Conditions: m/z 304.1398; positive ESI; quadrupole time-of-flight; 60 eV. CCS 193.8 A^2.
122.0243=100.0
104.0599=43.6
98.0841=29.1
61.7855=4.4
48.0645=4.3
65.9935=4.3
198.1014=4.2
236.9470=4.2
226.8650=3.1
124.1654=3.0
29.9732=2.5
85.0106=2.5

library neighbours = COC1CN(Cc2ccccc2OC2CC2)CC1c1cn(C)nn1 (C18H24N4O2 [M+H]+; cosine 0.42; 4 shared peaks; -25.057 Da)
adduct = [M+H]+
formula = C14H17N5O3
smiles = Cc1noc(C2CN(C(=O)c3ccc(O)nc3)CCN2C)n1
